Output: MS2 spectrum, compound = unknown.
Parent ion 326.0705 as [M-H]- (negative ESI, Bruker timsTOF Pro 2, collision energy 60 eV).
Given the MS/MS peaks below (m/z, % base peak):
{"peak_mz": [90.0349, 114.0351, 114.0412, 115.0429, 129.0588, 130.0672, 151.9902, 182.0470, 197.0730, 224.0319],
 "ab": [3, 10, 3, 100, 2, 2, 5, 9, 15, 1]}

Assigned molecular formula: C17H14ClN3O2. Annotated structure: Cn1ccc2c(C(=O)Nc3ccc(Cl)c(C(N)=O)c3)cccc21.
